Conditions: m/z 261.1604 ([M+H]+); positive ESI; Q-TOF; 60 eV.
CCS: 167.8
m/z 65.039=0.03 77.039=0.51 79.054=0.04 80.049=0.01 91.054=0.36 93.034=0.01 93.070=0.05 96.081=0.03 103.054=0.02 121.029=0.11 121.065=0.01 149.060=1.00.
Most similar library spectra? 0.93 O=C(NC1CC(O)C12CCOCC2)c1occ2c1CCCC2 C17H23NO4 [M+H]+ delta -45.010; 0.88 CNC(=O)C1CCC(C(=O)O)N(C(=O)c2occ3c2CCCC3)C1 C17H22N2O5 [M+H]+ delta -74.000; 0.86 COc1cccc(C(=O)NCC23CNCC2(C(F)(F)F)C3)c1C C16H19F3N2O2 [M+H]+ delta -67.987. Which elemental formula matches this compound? C15H20N2O2. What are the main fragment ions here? 149.060 C9H9O2+, 91.054 C7H7+, 77.039 C6H5+. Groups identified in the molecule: amide; primary amine; furan. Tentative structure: NC1CC12CC(NC(=O)c1cc3c(o1)CCCC3)C2.
